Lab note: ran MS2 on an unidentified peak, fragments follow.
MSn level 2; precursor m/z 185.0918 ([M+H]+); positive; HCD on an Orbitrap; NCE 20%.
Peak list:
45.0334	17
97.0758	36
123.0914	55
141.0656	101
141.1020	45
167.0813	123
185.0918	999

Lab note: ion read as [M+H]+, so M = 185.0918 - 1.0073 = 184.0845 Da.
Searched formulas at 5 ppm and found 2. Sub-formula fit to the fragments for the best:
C6H14F2N2S -0.3 ppm, 0%
C8H12N2O3 -1.5 ppm, 100%
C8H12N2O3 accounts for m/z 167.0813 as C8H11N2O2+, something the runner-up C6H14F2N2S cannot do.
The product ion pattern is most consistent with C8H12N2O3 (mass error -1.5 ppm, RDBE 4).
Observed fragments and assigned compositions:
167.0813 C8H11N2O2+, loss of water (H2O)
141.1020 C7H13N2O+, loss of carbon dioxide (CO2)
141.0656 C6H9N2O2+, loss of C2H4O
123.0914 C7H11N2+, loss of CH2O3
97.0758 C5H9N2+, loss of C3H4O3
Verdict: Cc1nn(CCO)c(C)c1C(=O)O (formula C8H12N2O3).
